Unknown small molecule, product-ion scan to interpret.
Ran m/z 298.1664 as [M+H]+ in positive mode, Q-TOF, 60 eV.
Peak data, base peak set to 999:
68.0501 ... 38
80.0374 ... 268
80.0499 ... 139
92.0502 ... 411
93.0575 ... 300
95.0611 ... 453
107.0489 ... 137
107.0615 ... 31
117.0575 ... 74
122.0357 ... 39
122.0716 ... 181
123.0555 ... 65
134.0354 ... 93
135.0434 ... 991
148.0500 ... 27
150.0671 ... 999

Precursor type [M+H]+; M(neutral) = 298.1664 - 1.0073 = 297.1591 Da.
19 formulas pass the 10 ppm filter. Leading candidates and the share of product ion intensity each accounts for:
C8H21ClFN9 -0.4 ppm, 63%
C16H19N5O +0.5 ppm, 99%
C13H20FN5O2 -3.3 ppm, 99%
C14H24N3O2P -5.0 ppm, 99%
C15H24ClN3O -5.6 ppm, 97%
Rather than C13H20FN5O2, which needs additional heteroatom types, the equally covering C16H19N5O is selected (+0.5 ppm, RDBE 10).
Working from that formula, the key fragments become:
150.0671 C7H8N3O+, loss of C9H12N2
135.0434 C6H5N3O+, loss of C10H15N2
134.0354 C6H4N3O+, loss of C10H16N2
122.0716 C6H8N3+, loss of C10H12N2O
95.0611 C5H7N2+, loss of C11H13N3O
93.0575 C6H7N+, loss of C10H13N4O
92.0502 C6H6N+, loss of C10H14N4O
80.0499 C5H6N+, loss of C11H14N4O
80.0374 C4H4N2+, loss of C12H16N3O
Which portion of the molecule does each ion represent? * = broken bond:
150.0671 *C(=O)Nc1cnc(CC)nc1
135.0434 *Cc1ncc(NC(*)=O)cn1
134.0354 *Cc1ncc(NC(*)=O)cn1
122.0716 *Nc1cnc(CC)nc1
Compound: 1-cyclopropyl-3-(2-ethylpyrimidin-5-yl)-1-[(pyridin-2-yl)methyl]urea. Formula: C16H19N5O. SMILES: CCc1ncc(NC(=O)N(Cc2ccccn2)C2CC2)cn1.
